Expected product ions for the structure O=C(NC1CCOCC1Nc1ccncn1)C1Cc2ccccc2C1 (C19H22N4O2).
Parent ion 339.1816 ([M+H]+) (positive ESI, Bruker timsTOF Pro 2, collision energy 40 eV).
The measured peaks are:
short at m/z 151.088 [C8H11N2O+]; 168.114 [C8H14N3O+].
medium at m/z 83.050 [C5H7O+]; 100.076 [C5H10NO+]; 108.056 [C5H6N3+]; 115.055 [C9H7+]; 122.072 [C6H8N3+]; 148.088 [C8H10N3+]; 150.067 [C7H8N3O+]; 160.088 [C9H10N3+]; 321.172 [C19H21N4O+]; 339.183 [C19H23N4O2+].
tall at m/z 96.056 [C4H6N3+]; 117.071 [C9H9+]; 178.098 [C9H12N3O+]; 195.125 [C9H15N4O+].
